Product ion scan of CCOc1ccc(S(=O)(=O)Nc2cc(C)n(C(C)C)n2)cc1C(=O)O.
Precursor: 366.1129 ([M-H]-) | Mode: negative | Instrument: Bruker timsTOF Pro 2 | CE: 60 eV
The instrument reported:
- >30%: 76.031 92.027 93.034 95.049 108.021 121.029 139.994 141.001
- 5-30%: 77.040 105.034 138.104 155.988
Collision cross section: 178.5
